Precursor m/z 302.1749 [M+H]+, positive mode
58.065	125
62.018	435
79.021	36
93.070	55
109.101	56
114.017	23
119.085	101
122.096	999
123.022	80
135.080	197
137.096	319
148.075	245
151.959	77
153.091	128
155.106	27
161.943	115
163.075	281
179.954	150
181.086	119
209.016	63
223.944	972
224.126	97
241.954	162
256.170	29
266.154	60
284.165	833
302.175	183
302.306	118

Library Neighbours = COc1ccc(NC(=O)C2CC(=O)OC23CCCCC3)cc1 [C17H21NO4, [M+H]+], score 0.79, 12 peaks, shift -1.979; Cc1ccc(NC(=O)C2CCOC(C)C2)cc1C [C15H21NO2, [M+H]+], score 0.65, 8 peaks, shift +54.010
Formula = C18H23NO3
Rdbe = 8
Groups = lactone; amide; benzene ring
Smiles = Cc1ccc(C)c(NC(=O)C2CC(=O)OC23CCCCC3)c1
Instrument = Orbitrap ID-X
Collision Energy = NCE 20%
